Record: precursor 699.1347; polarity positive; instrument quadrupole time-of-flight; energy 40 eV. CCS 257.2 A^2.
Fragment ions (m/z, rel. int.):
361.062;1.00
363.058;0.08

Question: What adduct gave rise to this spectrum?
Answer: [2M+Na]+
Question: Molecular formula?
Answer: C18H14N2O3S
